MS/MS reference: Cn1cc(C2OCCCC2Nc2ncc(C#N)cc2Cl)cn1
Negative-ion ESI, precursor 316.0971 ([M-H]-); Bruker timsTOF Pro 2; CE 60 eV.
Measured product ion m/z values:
152.000 153
151.007 99
116.025 999
89.015 235
81.046 75
CCS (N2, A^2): 174.7
